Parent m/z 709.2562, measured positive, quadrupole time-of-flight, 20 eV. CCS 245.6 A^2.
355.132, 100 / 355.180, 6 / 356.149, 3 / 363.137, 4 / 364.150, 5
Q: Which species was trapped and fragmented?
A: [2M+H]+
Q: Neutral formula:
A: C16H22N2O5S
